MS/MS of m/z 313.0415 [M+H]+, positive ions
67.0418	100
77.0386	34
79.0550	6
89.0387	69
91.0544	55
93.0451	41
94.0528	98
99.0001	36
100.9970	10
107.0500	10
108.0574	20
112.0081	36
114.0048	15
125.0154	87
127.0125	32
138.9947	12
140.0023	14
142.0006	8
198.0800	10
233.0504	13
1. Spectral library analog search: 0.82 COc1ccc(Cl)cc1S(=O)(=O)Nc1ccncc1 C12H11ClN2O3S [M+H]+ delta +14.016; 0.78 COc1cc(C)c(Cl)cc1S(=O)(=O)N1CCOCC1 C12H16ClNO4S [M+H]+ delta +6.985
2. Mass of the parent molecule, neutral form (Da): 312.0335
3. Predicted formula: C13H13ClN2O3S
4. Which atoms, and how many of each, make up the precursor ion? C13H14ClN2O3S+
5. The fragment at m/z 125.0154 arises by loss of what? C6H8N2O3S
6. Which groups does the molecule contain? methoxy, sulfonamide, benzene ring, pyridine, aryl chloride
7. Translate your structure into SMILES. COc1cc(C)c(Cl)cc1S(=O)(=O)Nc1ccncc1
8. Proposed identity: 5-chloro-2-methoxy-4-methyl-N-(pyridin-4-yl)benzene-1-sulfonamide
9. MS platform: Bruker timsTOF Pro 2
10. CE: 60 eV
11. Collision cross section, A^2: 172.7
